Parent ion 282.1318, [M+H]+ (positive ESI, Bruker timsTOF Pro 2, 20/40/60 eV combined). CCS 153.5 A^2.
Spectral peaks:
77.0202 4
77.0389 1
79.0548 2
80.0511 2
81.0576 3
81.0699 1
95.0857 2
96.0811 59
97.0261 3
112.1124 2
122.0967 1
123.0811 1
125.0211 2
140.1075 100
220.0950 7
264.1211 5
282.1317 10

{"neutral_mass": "281.1239", "precursor_ion": "C12H19F3NO3+", "fragments": "264.1211 C12H17F3NO2+, 220.0950 C10H13F3NO+, 140.1075 C8H14NO+, 96.0811 C6H10N+, 77.0202 C3H3F2+", "neutral_losses": "H2O (water) to 264.1211", "formula": "C12H18F3NO3", "rdbe": "3", "groups": "carboxylic acid; amide; piperidine; trifluoromethyl", "smiles": "CC(C(=O)N1CCCC(CCC(=O)O)C1)C(F)(F)F"}
